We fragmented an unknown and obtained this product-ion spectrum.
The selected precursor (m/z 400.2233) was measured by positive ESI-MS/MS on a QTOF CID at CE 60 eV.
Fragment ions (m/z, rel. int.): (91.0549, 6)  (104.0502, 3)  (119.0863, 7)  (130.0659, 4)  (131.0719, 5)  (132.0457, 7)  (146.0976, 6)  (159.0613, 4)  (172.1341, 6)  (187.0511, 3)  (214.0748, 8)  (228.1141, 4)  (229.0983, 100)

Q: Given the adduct [M+H]+, what is the neutral mass? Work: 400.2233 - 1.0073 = 399.2160 Da.
Filtering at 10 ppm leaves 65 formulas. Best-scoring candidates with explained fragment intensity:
C22H29N3O4 +0.5 ppm, 97%
C14H33N5O6S +2.2 ppm, 76%
C18H33F3NO3P +2.5 ppm, 77%
C20H26FN7O -5.7 ppm, 93%
Under C22H29N3O4, m/z 172.1341 reads as C9H18NO2+; under C20H26FN7O it has no valid formula.
Most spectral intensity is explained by C22H29N3O4; it sits at +0.5 ppm with RDBE 10.
Main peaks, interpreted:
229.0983 C13H13N2O2+, loss of C9H17NO2
214.0748 C12H10N2O2+, loss of C10H20NO2
172.1341 C9H18NO2+, loss of C13H12N2O2
146.0976 C10H12N+, loss of C12H18N2O4
132.0457 C8H6NO+, loss of C14H24N2O3
119.0863 C9H11+, loss of C13H19N3O4
91.0549 C7H7+, loss of C15H23N3O4; benzyl/tropylium
Answer: C22H29N3O4, CC(C)c1cccc(-n2cc(O)c(C(=O)N3CCOCC4(CCOCC4)C3)n2)c1
